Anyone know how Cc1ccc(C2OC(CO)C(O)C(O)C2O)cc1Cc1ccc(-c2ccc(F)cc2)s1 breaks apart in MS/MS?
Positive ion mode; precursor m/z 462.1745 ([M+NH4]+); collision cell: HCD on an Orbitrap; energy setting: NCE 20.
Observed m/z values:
**abundant (over 30%)** 147.0799	191.0319	249.1115	267.1219
**less abundant (5 to 30%)** 103.0384	171.0802	231.1009	325.1054	349.1052
